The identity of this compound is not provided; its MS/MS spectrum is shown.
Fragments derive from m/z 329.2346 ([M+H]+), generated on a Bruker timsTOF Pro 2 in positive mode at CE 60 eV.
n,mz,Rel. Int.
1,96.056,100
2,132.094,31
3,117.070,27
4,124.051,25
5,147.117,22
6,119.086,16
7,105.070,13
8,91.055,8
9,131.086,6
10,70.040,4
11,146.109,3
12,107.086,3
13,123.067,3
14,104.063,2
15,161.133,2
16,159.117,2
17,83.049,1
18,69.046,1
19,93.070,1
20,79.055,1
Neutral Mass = 328.2263
Precursor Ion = C19H29N4O+
Fragments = 132.094 C10H12+; 131.086 C10H11+; 124.051 C5H6N3O+; 119.086 C9H11+; 117.070 C9H9+; 96.056 C4H6N3+; 70.040 C2H4N3+
Formula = C19H28N4O
Rdbe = 8
Groups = amide, benzene ring
Smiles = CC(C)(C)c1ccc(C(C)(C)CNC(=O)CCc2nnc[nH]2)cc1
